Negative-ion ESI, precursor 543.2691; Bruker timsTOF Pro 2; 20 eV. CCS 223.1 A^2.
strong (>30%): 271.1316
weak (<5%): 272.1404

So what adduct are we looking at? [2M-H]-. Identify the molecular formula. C13H16N6O. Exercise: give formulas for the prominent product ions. 271.1316 C13H15N6O-.
